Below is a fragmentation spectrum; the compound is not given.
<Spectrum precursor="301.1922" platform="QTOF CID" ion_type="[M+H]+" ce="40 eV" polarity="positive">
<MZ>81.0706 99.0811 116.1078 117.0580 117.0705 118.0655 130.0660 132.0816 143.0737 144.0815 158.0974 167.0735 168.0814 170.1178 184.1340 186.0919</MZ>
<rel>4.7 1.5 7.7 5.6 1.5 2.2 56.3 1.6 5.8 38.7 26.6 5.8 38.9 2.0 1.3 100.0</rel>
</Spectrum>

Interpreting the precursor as [M+H]+ gives M = 301.1922 - 1.0073, i.e. 300.1849 Da.
A 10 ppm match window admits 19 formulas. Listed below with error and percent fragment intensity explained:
C9H26FN6O2P +3.4 ppm, 93%
C18H24N2O2 +3.8 ppm, 100%
C8H22F2N8O2 +5.1 ppm, 73%
C11H21FN8O +9.0 ppm, 59%
Fragment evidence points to C18H24N2O2; deviation +3.8 ppm, 8 rings plus double bonds.
Peak-by-peak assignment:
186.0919 C12H12NO+, loss of C6H13NO
168.0814 C12H10N+, loss of C6H15NO2
167.0735 C12H9N+, loss of C6H16NO2
158.0974 C11H12N+, loss of C7H13NO2
144.0815 C10H10N+, loss of C8H15NO2
143.0737 C10H9N+, loss of C8H16NO2
130.0660 C9H8N+, loss of C9H17NO2; indolylmethyl (quinolinium)
117.0580 C8H7N+, loss of C10H18NO2
116.1078 C6H14NO+, loss of C12H11NO
Pieces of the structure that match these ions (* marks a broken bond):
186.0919 *C(=O)CCCc1c[nH]c2ccccc12
158.0974 *CCCc1c[nH]c2ccccc12
144.0815 *CCc1c[nH]c2ccccc12
143.0737 *CCc1c[nH]c2ccccc12
It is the C18H24N2O2 compound drawn as C1CCC(CNC(=O)CCCc2c[nH]c3ccccc23)CO1.
